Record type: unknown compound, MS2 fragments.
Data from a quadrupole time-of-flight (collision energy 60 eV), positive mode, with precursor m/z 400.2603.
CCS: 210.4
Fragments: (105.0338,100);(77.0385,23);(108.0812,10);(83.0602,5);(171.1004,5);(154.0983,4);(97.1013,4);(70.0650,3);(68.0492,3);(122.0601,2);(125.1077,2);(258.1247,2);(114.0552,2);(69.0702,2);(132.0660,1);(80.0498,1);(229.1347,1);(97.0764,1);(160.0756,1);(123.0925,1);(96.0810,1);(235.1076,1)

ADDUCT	[M+H]+
FORMULA	C23H33N3O3
SMILES	O(CC(=O)NCC1CN(C(=O)c2ccccc2)C2CCN1C2)C1CCCCC1C
